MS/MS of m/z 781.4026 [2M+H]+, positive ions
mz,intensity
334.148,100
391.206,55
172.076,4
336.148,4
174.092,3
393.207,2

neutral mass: 390.1977
formula: C21H30N2O3S
fragments: 334.148 C18H24NO3S+, 172.076 C11H10NO+
smiles: O=C(NC1CC1)c1ccc(CN(C2CC2)S(=O)(=O)CC2CCCCC2)cc1
instrument: Bruker timsTOF Pro 2
collision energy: 40 eV
ccs: 277.7
